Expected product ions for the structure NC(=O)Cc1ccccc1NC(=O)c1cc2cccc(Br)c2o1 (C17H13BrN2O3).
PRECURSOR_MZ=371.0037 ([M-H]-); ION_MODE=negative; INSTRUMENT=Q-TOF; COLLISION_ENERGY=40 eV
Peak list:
78.9193: 72 "Br-"
132.0452: 100 "C8H6NO-"
194.9452: 46 "C8H4BrO-"
309.9877: 10 "C16H9BrNO-"
CCS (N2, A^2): 178.2
